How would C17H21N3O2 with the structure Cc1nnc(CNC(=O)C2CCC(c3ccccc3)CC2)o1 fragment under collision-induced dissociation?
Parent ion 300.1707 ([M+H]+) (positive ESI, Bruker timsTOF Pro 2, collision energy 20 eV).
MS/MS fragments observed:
s, >30%	91.0546 114.0666 159.1174
m, 5-30%	81.0702 85.0401 300.1719
w, <5%	187.1120 282.1614
